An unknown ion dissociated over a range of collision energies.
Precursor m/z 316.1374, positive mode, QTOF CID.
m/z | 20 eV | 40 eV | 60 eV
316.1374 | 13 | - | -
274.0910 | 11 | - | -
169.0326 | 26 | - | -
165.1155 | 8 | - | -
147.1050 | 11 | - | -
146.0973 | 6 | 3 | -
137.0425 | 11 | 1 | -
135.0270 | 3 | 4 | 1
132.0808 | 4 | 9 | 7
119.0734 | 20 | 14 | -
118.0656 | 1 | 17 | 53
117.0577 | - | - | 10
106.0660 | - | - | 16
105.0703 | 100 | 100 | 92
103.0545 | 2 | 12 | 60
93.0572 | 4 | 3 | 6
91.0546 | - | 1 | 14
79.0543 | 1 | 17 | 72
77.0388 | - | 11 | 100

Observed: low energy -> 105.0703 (C8H9+) base peak; high energy -> 77.0388 (C6H5+) base peak.
{"adduct": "[M+H-H2O]+", "fragments": "274.0910 C15H16NO2S+, 169.0326 C8H9O2S+, 147.1050 C10H13N+, 119.0734 C8H9N+, 118.0656 C8H8N+, 117.0577 C8H7N+, 106.0660 C7H8N+, 105.0703 C8H9+", "formula": "C18H23NO3S", "smiles": "c1cccc(N(CC(O)CC)S(=O)(=O)c2cc(C)ccc2C)c1"}
